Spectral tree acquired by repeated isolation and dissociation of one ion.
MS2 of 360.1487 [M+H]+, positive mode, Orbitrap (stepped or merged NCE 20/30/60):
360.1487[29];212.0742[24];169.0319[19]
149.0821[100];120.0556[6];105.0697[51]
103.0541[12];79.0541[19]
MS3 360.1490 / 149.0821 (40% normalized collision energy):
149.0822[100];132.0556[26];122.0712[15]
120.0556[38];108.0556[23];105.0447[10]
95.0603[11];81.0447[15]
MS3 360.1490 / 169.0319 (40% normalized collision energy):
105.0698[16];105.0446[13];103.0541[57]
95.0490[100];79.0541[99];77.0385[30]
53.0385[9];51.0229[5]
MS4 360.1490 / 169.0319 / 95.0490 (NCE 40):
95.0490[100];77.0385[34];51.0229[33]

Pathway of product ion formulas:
C17H22N5O2S+, minus C10H13NO2S gives C7H9N4+
C17H22N5O2S+, minus C9H13N5 gives C8H9O2S+
Deduce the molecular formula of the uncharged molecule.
C17H21N5O2S
Annotation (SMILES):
Cc1cc2c(NC(C)c3cccc(S(=O)(=O)N(C)C)c3)nccn2n1
